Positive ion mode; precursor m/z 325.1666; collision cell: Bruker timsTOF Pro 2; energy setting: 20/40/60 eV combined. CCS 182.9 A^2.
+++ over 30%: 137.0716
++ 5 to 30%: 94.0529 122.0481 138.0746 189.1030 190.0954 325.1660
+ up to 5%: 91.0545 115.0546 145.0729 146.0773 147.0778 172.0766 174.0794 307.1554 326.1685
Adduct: [M+H]+
Neutral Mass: 324.1586
Fragments: 189.1030 C11H13N2O+; 174.0794 C10H10N2O+; 94.0529 C5H6N2+; 91.0545 C7H7+
Formula: C18H20N4O2
Rdbe: 11
Smiles: COc1cccc(C2(c3noc(-c4cc(C(C)C)[nH]n4)n3)CC2)c1
